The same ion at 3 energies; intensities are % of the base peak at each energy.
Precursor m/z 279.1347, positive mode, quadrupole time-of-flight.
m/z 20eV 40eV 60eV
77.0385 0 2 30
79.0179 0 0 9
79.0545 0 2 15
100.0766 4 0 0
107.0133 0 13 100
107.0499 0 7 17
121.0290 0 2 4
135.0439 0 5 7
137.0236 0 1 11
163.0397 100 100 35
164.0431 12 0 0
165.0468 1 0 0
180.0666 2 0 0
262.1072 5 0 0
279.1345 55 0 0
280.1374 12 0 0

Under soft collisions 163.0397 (C9H7O3+) leads; under hard collisions 107.0133 (C6H3O2+) leads.
1. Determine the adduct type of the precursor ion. [M+H]+
2. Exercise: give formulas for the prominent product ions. 163.0397 C9H7O3+; 137.0236 C7H5O3+; 107.0499 C7H7O+; 107.0133 C6H3O2+; 79.0545 C6H7+; 77.0385 C6H5+
3. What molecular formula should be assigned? C14H18N2O4
4. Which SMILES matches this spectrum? O1CCN(C(=O)c2cccc3c2OCCO3)CC1CN
